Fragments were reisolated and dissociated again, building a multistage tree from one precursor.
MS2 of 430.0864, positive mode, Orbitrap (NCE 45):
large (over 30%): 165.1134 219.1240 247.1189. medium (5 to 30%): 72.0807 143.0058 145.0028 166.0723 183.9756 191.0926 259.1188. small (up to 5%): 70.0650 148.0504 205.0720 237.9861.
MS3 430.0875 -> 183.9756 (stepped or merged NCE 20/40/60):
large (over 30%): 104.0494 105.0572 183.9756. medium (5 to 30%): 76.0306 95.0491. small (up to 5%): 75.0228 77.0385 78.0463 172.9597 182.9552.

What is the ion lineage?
C19H21BrN5O2+ -(C12H14N4O2)-> C7H7BrN+
adduct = [M+H]+
formula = C19H20BrN5O2
smiles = O=C(Nc1cncnc1N1CCCC1)C1CC(=O)N(c2cccc(Br)c2)C1
